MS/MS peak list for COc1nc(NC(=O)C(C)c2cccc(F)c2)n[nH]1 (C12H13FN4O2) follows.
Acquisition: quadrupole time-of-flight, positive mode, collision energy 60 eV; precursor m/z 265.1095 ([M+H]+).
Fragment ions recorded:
(77.039 0.12)(C6H5+) (95.030 0.03)(C6H4F+) (100.039 1.00) (103.056 0.19) (115.062 0.22)(C3H7N4O+)
